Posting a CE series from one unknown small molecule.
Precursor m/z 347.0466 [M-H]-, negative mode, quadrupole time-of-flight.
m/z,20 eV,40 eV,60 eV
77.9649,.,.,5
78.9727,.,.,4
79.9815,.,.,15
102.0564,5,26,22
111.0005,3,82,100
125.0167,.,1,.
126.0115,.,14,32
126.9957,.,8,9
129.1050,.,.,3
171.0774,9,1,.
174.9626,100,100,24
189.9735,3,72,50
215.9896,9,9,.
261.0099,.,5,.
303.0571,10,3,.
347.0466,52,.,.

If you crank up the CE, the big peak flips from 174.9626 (C6H4ClO2S-) to 111.0005 (C6H4Cl-).
Fragments	189.9735 C6H5ClNO2S-; 174.9626 C6H4ClO2S-; 111.0005 C6H4Cl-; 102.0564 C4H8NO2-; 79.9815 H2NO2S-
Formula	C13H17ClN2O5S
Smiles	CCC(NC(=O)C(C)NS(=O)(=O)c1ccc(Cl)cc1)C(=O)O
Name	2-[2-(4-chlorobenzenesulfonamido)propanamido]butanoic acid
